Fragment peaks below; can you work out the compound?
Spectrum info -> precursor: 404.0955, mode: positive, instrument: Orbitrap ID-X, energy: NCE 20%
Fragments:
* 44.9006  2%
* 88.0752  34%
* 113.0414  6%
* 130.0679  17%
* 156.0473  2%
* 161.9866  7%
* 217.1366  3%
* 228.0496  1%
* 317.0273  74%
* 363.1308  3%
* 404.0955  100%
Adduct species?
[M+H]+
Neutral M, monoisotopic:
403.0888
Proposed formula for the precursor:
C17H24Cl2N3O2S+
What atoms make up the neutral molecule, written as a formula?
C17H23Cl2N3O2S
Can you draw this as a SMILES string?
C(=O)(NCC1(N2CCOCC2)CCSCC1)Nc1ccc(Cl)c(Cl)c1
